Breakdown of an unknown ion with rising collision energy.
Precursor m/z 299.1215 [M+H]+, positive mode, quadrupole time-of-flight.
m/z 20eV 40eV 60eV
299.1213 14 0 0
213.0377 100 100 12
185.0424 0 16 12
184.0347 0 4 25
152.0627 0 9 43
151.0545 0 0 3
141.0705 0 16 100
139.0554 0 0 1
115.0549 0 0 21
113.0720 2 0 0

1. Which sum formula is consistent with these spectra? C17H18N2OS
2. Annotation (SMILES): NC1CCN(C(=O)c2cc3c(s2)-c2ccccc2CC3)C1
